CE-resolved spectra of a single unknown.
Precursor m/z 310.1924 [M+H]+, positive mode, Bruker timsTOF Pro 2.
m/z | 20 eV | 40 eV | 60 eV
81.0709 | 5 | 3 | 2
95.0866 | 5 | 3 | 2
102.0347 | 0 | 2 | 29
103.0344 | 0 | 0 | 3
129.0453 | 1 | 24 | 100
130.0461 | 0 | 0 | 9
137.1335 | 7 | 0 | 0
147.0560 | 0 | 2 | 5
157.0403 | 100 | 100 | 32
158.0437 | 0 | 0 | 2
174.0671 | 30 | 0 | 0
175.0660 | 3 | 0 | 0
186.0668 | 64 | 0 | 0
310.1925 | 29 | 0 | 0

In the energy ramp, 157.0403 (C9H5N2O+) starts as the base peak and 129.0453 (C8H5N2+) ends as it.
1. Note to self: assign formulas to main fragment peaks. 186.0668 C10H8N3O+, 174.0671 C9H8N3O+, 157.0403 C9H5N2O+, 129.0453 C8H5N2+
2. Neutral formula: C19H23N3O
3. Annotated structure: CC(C)C1N(C(=O)c2cccc3nccnc23)CC12CCCC2
4. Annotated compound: 5-[1-(propan-2-yl)-2-azaspiro[3.4]octane-2-carbonyl]quinoxaline
